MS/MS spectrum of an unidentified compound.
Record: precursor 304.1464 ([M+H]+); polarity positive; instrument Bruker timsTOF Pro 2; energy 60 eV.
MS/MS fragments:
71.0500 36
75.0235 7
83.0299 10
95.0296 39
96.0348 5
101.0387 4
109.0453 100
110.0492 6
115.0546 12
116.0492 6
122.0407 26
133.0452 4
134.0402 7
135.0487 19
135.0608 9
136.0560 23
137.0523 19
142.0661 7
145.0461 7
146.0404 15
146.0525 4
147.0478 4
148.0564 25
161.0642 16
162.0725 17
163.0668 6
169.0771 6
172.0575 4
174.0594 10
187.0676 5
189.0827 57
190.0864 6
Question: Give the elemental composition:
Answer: C16H18FN3O2
Question: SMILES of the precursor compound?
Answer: C(CNC(=O)C1CCCO1)c1ccn(-c2ccc(F)cc2)n1
